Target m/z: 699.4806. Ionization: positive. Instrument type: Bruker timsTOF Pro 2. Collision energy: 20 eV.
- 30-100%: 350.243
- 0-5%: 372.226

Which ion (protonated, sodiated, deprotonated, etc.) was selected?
[2M+H]+
Uncharged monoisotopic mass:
349.2365
Formula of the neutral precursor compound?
C19H31N3O3
Which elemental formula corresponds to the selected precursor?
C38H63N6O6+
Give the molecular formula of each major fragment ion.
350.243 C19H32N3O3+
